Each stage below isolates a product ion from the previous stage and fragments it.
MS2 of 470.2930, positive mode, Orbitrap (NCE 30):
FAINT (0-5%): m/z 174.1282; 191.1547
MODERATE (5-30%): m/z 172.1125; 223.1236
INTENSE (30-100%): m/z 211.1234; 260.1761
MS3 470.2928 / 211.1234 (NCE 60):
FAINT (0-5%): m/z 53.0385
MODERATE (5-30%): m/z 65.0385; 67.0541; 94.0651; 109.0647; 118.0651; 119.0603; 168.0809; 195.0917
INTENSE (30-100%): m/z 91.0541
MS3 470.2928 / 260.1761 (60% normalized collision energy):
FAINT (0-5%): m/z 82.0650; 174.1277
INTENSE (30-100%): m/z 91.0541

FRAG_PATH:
C29H36N5O+, minus C15H21N3O gives C14H15N2+
C29H36N5O+, minus C14H14N2 gives C15H22N3O+
Adduct	[M+H]+
Formula	C29H35N5O
Name	N-(1-BENZYLPIPERIDIN-4-YL)-2-{4-[1-(4-METHYLPHENYL)-1H-PYRAZOL-4-YL]-1,2,3,6-TETRAHYDROPYRIDIN-1-YL}ACETAMIDE
Smiles	Cc1ccc(-n2cc(C3=CCN(CC(=O)NC4CCN(Cc5ccccc5)CC4)CC3)cn2)cc1
